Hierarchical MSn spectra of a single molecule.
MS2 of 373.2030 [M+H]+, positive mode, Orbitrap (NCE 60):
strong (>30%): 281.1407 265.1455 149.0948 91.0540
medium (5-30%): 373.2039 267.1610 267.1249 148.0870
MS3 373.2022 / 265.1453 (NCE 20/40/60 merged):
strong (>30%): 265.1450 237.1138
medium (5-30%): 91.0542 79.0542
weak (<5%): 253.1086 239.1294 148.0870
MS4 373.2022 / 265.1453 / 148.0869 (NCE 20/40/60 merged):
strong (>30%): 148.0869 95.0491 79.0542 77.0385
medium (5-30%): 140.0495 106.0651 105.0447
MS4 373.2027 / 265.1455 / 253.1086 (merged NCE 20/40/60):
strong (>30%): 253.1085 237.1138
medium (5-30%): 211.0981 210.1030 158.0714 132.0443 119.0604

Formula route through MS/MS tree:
C23H25N4O+, minus C7H8O gives C16H17N4+, minus C8H7N gives C8H10N3+
Which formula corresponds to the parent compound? C23H24N4O
Structure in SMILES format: c1ccc(CNc2nc(N3CCOc4ccccc43)nc3c2CCCC3)cc1
